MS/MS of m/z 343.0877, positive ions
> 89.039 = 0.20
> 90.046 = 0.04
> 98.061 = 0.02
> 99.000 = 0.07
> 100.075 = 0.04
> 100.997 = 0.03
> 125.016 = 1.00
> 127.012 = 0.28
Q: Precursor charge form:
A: [M+H]+
Q: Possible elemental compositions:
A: C15H19ClN2O3S (-0.2 ppm), C12H14N4O8 (-2.2 ppm), C10H19ClF4N2O2S (+3.6 ppm), C12H19FO8S (+5.7 ppm), C7H15ClF4N6O3 (-7.6 ppm); 103 CHNOPSFCl formulas within 10 ppm
Q: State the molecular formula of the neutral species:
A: C15H19ClN2O3S
Q: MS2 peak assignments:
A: 125.016 C7H6Cl+; 100.075 C5H10NO+; 90.046 C7H6+; 89.039 C7H5+
Q: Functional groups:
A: amide, alcohol, thioether, benzene ring, piperidine, aryl chloride
Q: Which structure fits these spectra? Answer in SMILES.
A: NC(=O)C1(O)CCN(C(=O)CSCc2ccc(Cl)cc2)CC1
Q: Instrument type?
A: Bruker timsTOF Pro 2
Q: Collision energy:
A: 60 eV
Q: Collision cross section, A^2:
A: 170.1
